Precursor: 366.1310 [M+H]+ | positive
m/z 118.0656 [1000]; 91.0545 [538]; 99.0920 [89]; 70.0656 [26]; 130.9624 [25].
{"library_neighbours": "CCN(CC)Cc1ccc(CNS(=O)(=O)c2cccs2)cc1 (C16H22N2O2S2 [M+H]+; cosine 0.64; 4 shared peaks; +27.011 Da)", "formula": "C17H23N3O2S2", "fragments": "118.0656 C8H8N+; 99.0920 C5H11N2+; 91.0545 C7H7+", "smiles": "CN1CCN(Cc2ccc(CNS(=O)(=O)c3cccs3)cc2)CC1", "instrument": "Bruker timsTOF Pro 2", "collision_energy": "40 eV", "ccs": "180.0"}
